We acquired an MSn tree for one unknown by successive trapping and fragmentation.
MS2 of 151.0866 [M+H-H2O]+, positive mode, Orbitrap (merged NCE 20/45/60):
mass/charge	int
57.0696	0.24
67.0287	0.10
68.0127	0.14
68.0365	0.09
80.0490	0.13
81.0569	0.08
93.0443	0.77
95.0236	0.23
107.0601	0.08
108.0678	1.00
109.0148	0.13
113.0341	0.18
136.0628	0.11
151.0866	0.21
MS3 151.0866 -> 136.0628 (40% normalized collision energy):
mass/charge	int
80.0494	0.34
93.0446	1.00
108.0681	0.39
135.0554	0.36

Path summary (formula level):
C8H11N2O+ -(CH3)-> C7H8N2O+
formula	C8H12N2O2
smiles	CC(C)(C)c1[nH]cnc1C(=O)O
